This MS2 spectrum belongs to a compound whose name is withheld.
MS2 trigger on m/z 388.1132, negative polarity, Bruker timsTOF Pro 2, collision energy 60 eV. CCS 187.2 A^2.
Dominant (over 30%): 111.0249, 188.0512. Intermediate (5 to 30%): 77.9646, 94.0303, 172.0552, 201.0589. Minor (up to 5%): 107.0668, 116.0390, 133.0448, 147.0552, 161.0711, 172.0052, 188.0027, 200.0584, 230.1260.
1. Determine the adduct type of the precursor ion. [M-H]-
2. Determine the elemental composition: C19H20FN3O3S
3. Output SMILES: O=S(=O)(NC12CC3CCC(N3)C1C2)c1cccnc1Oc1ccc(F)cc1
